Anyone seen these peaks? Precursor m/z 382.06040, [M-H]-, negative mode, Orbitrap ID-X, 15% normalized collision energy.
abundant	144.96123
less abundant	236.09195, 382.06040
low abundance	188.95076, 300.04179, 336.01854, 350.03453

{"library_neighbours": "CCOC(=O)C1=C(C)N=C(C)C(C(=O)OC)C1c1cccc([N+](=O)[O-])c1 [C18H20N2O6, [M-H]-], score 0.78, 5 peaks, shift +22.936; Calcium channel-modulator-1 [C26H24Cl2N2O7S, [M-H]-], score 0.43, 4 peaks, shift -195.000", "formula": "C18H19Cl2NO4", "class": "Hydropyridines", "smiles": "CCOC(=O)C1=C(C)NC(C)=C(C(=O)OC)C1c1cccc(Cl)c1Cl", "name": "felodipine"}
